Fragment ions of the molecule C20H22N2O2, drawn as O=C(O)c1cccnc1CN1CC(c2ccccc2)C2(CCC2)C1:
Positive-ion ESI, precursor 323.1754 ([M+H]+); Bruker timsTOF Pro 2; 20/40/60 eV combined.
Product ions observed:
# HIGH, over 30%
323.176
# MID, 5 to 30%
91.055; 200.144; 147.056; 136.040; 129.070; 92.050
Collision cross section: 177.5
